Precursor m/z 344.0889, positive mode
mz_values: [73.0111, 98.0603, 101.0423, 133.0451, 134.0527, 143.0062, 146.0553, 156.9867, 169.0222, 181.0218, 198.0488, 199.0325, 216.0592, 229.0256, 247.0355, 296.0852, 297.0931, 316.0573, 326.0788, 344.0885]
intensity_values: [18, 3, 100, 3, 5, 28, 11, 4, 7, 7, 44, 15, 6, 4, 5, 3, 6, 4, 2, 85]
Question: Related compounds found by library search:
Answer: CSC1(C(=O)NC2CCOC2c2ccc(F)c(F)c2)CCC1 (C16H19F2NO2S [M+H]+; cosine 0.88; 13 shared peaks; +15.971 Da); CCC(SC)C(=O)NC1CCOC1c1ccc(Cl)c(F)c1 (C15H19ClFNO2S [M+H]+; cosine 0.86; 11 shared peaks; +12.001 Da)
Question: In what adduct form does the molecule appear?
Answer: [M+H]+
Question: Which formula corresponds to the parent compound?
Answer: C16H19ClFNO2S
Question: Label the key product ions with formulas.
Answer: 198.0488 C10H10ClFN+, 143.0062 C7H5ClF+, 101.0423 C5H9S+
Question: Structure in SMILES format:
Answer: CSC1(C(=O)NC2CCOC2c2ccc(Cl)c(F)c2)CCC1
Question: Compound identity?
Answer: rac-N-[(2R,3S)-2-(4-chloro-3-fluorophenyl)oxolan-3-yl]-1-(methylsulfanyl)cyclobutane-1-carboxamide
Question: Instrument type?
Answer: Bruker timsTOF Pro 2
Question: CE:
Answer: stepped 20/40/60 eV
Question: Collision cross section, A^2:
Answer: 178.0
